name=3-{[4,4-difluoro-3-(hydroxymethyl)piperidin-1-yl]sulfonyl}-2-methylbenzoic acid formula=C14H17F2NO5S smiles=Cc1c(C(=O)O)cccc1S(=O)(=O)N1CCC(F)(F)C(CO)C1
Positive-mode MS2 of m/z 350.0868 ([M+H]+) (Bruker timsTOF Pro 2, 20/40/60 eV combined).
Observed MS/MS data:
strong (>30%): 77.0394 [C3H6FO+] 79.0548 135.0449 228.0322 [C9H10NO4S+] 300.0695 [C13H15FNO4S+] 312.0701 [C14H15FNO4S+] 332.0769 [C14H16F2NO4S+] 350.0875 [C14H18F2NO5S+]
CCS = 167.7
